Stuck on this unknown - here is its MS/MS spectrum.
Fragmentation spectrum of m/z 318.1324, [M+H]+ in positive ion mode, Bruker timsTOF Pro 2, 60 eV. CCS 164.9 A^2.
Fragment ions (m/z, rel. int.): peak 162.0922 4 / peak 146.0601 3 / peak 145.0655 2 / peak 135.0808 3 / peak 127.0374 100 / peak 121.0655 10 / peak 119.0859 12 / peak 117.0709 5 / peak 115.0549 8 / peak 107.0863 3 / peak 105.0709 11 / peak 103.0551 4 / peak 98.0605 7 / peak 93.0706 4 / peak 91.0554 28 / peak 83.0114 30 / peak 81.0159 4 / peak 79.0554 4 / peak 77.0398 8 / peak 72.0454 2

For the [M+H]+ case the neutral comes to 318.1324 - 1.0073 = 317.1251 Da.
formula_candidates=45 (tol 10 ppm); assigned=C15H18F3NO3; error=+3.9 ppm; rdbe=6
Assigned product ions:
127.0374 C4H6F3O+, loss of C11H13NO2
119.0859 C9H11+, loss of C6H8F3NO3
98.0605 C5H8NO+, loss of C10H11F3O2
91.0554 C4H8FO+, loss of C11H11F2NO2
83.0114 C2H2F3+, loss of C13H17NO3
These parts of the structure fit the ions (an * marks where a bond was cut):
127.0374 *C(C)OCC(F)(F)F
83.0114 *CC(F)(F)F
It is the C15H18F3NO3 compound drawn as Cc1ccc2c(c1)CN(C(=O)C(C)OCC(F)(F)F)CCO2.
